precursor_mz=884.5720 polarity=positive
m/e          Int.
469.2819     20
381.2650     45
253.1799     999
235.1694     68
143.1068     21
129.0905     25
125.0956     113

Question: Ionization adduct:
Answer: [M+NH4]+
Question: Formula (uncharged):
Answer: C47H78O14
Question: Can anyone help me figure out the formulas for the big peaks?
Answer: 381.2650 C22H37O5+; 253.1799 C15H25O3+; 235.1694 C15H23O2+; 125.0956 C8H13O+
Question: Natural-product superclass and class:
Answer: Polyketides; Polyethers
Question: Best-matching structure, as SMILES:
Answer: COC1CCC(OC2CC(C3(C)CCC4(CC(O)C(C)C(C(C)C=C(C)C(=O)C(C)CC(C)C(=O)O)O4)O3)OC3(OC(C4OC(O)(CO)C(C)CC4C)CC3C)C2C)OC1C
Question: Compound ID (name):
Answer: Dianemycin
Question: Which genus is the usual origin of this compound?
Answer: Streptomyces
Question: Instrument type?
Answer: Orbitrap ID-X
Question: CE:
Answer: NCE 15%
